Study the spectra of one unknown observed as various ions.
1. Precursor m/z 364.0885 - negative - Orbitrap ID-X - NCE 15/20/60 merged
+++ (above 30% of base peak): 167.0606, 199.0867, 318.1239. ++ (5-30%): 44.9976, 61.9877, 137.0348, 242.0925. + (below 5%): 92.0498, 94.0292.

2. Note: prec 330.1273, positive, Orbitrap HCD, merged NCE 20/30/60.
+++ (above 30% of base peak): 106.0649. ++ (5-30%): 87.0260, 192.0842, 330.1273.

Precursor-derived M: 329.1191 from 364.0885 as [M+Cl]-, 329.1200 from 330.1273 as [M+H]+.
Question: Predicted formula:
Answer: C17H19N3O2S
Question: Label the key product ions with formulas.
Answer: from the [M+Cl]- precursor, 242.0925 C13H12N3O2-, 199.0867 C12H11N2O-, 94.0292 C5H4NO-
Question: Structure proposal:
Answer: O=C(NCCc1ccncc1)c1ccc(OC2CCSC2)nc1
